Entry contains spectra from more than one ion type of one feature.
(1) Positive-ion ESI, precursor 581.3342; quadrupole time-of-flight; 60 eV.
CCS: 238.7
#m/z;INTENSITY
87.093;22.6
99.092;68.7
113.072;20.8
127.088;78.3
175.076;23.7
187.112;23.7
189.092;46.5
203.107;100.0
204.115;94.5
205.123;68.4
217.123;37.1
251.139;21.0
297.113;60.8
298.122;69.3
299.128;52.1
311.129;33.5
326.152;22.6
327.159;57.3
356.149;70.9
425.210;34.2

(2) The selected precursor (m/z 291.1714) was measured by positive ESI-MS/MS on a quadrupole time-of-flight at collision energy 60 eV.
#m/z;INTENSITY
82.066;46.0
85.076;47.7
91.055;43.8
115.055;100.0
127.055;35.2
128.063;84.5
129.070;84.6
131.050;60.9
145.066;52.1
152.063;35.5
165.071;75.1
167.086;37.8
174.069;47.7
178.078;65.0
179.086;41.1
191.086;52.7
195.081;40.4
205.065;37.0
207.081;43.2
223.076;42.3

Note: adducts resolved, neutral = 290.1635 from 581.3342 as [2M+H]+, 290.1641 from 291.1714 as [M+H]+.
Q: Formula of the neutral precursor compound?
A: C16H22N2O3
Q: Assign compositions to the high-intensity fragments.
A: from the [M+H]+ precursor, 145.066 C10H9O+; 131.050 C9H7O+; 129.070 C10H9+; 128.063 C10H8+; 115.055 C9H7+
Q: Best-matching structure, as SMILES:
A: CC=Cc1ccc(OCC(=O)N2CCC(N)C2)c(OC)c1
Q: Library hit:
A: 1-[(3R)-3-aminopyrrolidin-1-yl]-2-[2-methoxy-4-(prop-1-en-1-yl)phenoxy]ethan-1-one
